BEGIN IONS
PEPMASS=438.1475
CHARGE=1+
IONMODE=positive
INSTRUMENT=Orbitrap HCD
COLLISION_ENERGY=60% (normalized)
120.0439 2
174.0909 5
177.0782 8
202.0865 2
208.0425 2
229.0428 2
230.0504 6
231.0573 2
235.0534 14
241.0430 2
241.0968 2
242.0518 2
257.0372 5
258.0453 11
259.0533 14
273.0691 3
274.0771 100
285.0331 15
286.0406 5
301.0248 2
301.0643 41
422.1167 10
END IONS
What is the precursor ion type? [M+H]+. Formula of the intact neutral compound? C23H23N3O4S. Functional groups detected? amide, methoxy, benzene ring, imidazole, thiazole. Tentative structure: CCOc1ccccc1NC(=O)Cc1csc2nc(-c3ccc(OC)c(OC)c3)cn12. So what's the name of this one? 2-[6-(3,4-DIMETHOXYPHENYL)IMIDAZO[2,1-B][1,3]THIAZOL-3-YL]-N-(2-ETHOXYPHENYL)ACETAMIDE.
